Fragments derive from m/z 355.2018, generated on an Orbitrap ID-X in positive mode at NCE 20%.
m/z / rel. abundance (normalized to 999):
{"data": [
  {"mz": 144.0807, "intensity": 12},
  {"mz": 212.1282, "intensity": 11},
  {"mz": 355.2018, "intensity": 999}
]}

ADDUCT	[M+H]+
FORMULA	C21H26N2O3
PRECURSOR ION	C21H27N2O3+
SMILES	COC(=O)C1C(O)CCC2CN3CCc4c([nH]c5ccccc45)C3CC21
NAME	.beta.-Yohimbine
REPORTED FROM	Catharanthus roseus, Rauvolfia serpentina, Uncaria callophylla, Catharanthus lanceus, among others
